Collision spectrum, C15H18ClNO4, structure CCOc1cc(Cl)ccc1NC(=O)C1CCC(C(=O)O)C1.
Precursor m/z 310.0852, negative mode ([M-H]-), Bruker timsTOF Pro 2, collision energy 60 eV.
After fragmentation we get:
76.0184|3
106.0299|10 <C6H4NO->
132.0085|31 <C7H2NO2->
140.9984|52
142.0063|100 <C6H5ClNO->
151.9903|3 <C7H3ClNO->
153.0107|14 <C8H6ClO->
167.9861|65 <C7H3ClNO2->
196.0163|3 <C9H7ClNO2->
Collision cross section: 171.7
